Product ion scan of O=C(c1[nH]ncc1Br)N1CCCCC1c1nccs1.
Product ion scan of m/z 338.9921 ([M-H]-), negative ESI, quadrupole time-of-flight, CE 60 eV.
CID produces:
78.9183 999 Br-
83.9908 302 C3H2NS-
116.9221 121
117.9288 84
133.0773 131
143.9328 91 C3HBrN2-
144.9403 323 C3H2BrN2-
